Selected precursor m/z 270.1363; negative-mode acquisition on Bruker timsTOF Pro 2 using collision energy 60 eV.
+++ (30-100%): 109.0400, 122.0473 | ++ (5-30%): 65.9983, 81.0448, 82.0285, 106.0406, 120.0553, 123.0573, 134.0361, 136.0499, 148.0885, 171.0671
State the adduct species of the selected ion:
[M-H]-
Neutral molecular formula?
C14H17N5O
Putative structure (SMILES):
Cc1cc(NCc2nc(C)cc(=O)[nH]2)nc(C2CC2)n1
